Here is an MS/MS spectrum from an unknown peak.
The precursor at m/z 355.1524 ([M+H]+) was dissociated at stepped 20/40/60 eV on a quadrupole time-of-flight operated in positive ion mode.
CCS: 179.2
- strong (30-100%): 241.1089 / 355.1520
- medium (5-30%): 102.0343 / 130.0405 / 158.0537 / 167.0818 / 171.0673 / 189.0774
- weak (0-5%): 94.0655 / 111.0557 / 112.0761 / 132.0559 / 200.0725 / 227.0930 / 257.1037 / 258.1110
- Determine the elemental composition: C17H18N6O3
- SMILES: O=C(c1nnc2ccccc2n1)N(C)C1COCC1Oc1cnn(C)c1
- So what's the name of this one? N-methyl-N-[(3S,4S)-4-[(1-methyl-1H-pyrazol-4-yl)oxy]oxolan-3-yl]-1,2,4-benzotriazine-3-carboxamide
